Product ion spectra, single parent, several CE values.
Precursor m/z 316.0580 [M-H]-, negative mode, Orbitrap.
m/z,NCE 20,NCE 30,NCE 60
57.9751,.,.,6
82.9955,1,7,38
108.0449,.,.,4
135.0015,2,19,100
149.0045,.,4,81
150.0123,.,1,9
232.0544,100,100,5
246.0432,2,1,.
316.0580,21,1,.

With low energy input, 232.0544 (C11H10N3OS-) is the prominent product ion; with high energy input, 135.0015 (C6H3N2S-) is.
Q: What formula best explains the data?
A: C15H15N3OS2
Q: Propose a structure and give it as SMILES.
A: OC(CNc1nc2cnccc2s1)(c1cccs1)C1CC1
